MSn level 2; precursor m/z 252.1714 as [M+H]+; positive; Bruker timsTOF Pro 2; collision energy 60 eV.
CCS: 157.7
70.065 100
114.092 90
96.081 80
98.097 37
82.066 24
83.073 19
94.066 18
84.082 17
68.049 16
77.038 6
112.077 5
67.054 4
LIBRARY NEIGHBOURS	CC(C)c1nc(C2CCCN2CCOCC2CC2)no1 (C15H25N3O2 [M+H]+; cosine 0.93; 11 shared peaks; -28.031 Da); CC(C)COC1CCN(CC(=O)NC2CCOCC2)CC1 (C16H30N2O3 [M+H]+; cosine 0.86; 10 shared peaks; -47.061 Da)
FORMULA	C13H21N3O2
FRAGMENTS	114.092 C6H12NO+, 96.081 C6H10N+, 70.065 C4H8N+
DIAGNOSTIC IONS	70.065 = pyrrolinium (proline/pyrrolidine immonium)
NAME	3-{1-[2-(cyclopropylmethoxy)ethyl]pyrrolidin-2-yl}-5-methyl-1,2,4-oxadiazole
SMILES	Cc1nc(C2CCCN2CCOCC2CC2)no1
